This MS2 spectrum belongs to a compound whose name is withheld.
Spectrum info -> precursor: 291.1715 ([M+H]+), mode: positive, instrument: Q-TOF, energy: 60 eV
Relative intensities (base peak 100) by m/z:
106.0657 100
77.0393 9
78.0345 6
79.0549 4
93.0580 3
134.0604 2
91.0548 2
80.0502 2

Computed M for [M+H]+: 291.1715 - 1.0073 = 290.1642
Elemental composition C16H22N2O3 (+4.1 ppm, RDBE 7), picked from 16 formulas within 10 ppm.
Identify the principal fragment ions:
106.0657 C7H8N+, loss of C9H15NO3
79.0549 C6H7+, loss of C10H16N2O3
78.0345 C5H4N+, loss of C11H19NO3
77.0393 C6H5+, loss of C10H18N2O3
Annotated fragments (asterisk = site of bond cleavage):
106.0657 *CCc1ccncc1
78.0345 *c1ccncc1
Which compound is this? N-[(1R,3R)-3-hydroxy-7-oxaspiro[3.5]nonan-1-yl]-3-(pyridin-4-yl)propanamide, C16H22N2O3, SMILES n1ccc(CCC(=O)NC2CC(O)C23CCOCC3)cc1.
